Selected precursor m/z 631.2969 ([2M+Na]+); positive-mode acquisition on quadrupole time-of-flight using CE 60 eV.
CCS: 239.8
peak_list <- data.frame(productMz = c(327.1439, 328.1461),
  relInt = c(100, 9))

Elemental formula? C15H20N4O3. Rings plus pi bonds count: 8.
